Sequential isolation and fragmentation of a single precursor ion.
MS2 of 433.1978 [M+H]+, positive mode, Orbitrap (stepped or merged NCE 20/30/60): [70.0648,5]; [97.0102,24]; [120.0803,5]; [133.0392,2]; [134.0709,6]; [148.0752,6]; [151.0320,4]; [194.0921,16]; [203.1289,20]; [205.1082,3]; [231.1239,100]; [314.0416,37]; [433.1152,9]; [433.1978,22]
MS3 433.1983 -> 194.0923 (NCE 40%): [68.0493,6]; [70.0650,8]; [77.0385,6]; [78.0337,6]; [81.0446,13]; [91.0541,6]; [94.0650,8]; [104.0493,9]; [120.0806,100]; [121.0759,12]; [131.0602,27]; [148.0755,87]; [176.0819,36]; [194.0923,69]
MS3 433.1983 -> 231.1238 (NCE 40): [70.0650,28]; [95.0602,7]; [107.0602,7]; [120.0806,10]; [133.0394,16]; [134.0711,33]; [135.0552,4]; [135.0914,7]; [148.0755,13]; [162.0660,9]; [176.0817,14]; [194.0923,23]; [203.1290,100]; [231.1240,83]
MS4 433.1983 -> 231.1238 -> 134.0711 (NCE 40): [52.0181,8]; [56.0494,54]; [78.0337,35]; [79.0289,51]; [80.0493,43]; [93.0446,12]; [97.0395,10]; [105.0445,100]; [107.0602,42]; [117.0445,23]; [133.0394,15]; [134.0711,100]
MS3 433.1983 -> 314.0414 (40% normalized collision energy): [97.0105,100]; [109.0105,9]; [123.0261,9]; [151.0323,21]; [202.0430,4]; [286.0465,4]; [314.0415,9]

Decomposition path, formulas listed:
C23H25N6O3+ -(C11H10N2O2)-> C12H15N4O+ -(C5H7NO)-> C7H8N3+
- What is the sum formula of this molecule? C23H24N6O3
- Translate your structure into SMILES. COc1ccccc1-c1ccc(=O)n(C2CN(C(=O)c3ccc(N4CCCC4)nn3)C2)n1
